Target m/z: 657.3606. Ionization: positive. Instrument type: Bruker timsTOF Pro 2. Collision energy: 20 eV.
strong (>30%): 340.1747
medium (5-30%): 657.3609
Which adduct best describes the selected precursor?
[2M+Na]+
Give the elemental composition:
C16H23N5O2
